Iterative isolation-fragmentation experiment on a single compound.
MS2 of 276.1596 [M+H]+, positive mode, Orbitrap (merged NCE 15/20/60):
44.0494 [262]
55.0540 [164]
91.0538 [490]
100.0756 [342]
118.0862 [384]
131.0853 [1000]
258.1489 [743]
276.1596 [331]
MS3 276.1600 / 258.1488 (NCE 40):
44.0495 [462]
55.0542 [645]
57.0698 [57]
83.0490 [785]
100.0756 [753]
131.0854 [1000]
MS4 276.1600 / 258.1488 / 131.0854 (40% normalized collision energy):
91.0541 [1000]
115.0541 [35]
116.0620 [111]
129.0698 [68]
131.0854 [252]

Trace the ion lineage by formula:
C16H22NO3+, minus H2O gives C16H20NO2+, minus C6H9NO2 gives C10H11+
Formula	C16H21NO3
Smiles	CC(NC(=O)C1CCc2ccccc2C1)C(C)C(=O)O
